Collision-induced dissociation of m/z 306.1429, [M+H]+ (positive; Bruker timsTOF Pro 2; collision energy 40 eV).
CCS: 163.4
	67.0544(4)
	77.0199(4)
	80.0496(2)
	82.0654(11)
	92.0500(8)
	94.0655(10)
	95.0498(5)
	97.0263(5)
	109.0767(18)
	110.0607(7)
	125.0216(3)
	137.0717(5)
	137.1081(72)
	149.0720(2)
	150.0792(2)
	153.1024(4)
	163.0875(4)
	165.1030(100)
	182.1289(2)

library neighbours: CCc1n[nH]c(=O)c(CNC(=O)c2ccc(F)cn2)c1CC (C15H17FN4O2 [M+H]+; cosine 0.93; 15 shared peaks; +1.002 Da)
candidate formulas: C13H18F3N3O2 (+1.7 ppm), C9H20N7O3P (-3.0 ppm), C15H19N3O4 (-6.3 ppm), C15H25ClFNS (-7.9 ppm); 25 CHNOPSFCl formulas within 10 ppm
formula: C13H18F3N3O2
precursor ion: C13H19F3N3O2+
smiles: CCc1n[nH]c(=O)c(CNC(=O)C(C)C(F)(F)F)c1CC
